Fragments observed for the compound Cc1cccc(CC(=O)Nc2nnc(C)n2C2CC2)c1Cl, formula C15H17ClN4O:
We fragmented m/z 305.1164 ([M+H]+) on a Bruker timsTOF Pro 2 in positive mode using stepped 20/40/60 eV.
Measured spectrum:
**Big peaks, > 30 %** 305.117 [C15H18ClN4O+] / 139.098 [C6H11N4+] / 139.031 [C8H8Cl+]
**Mid-size peaks, 5–30 %** 103.055 [C8H7+]
**Small peaks, ≤ 5 %** 99.067 [C3H7N4+] / 98.059 / 77.039 [C6H5+]
Collision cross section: 164.2
